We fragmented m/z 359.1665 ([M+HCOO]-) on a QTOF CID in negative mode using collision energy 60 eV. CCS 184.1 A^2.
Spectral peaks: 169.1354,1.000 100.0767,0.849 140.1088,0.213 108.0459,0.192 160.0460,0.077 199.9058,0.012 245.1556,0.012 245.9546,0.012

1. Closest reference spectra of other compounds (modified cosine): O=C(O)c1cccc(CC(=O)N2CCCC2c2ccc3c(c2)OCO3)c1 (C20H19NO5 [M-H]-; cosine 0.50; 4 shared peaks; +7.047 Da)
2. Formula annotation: C15H26N2O3S
3. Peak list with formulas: 169.1354 C9H17N2O-, 160.0460 C6H10NO2S-, 140.1088 C8H14NO-, 108.0459 C6H6NO-, 100.0767 C5H10NO-
4. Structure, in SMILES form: CCCNC(=O)C1CCCN(C(=O)C2(O)CCSCC2)C1
